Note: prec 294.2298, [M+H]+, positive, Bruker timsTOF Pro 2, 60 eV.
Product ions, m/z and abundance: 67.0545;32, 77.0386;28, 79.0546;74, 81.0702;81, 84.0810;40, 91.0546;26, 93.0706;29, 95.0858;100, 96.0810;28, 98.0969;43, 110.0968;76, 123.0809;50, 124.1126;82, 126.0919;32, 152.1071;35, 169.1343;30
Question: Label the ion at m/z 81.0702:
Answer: C6H9+
Question: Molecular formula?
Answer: C15H27N5O
Question: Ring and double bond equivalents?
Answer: 5
Question: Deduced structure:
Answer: CC(C)(C)n1ncnc1CN1CCCC(CC(N)=O)CC1
